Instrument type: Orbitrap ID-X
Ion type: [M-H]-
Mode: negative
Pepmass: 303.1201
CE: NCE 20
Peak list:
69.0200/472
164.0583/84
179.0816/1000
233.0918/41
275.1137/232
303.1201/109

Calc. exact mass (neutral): 304.1284. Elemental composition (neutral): C13H16N6O3. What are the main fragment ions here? 69.0200 CHN4-. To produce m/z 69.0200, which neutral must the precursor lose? C12H14N2O3. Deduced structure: COc1ccc(NC(C)=O)cc1NC(=O)CCn1cnnn1.
